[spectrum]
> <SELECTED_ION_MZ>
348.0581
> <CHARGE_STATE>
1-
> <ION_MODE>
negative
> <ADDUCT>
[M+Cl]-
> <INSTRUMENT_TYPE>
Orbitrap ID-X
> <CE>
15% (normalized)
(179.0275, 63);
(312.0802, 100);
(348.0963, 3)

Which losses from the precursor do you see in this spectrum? ClH (hydrogen chloride) to 312.0802
Molecular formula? C16H15N3O2S
Inferred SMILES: COc1ccc2nc(NC(=O)Nc3cccc(C)c3)sc2c1
